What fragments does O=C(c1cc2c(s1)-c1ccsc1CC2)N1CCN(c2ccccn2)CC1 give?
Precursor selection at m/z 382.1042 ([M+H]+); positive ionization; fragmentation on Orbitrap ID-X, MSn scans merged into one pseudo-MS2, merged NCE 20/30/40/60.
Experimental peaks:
ions <- data.frame(mass = c(218.9932, 147.0261, 190.9982, 382.1042, 189.9904, 158.0183, 190.0974, 121.0105, 103.0541, 44.9793, 77.0385, 68.9792, 95.0491),
  i = c(100.0, 63.3, 22.5, 11.8, 6.4, 5.1, 4.9, 3.9, 3.7, 2.8, 2.4, 2.4, 2.4))
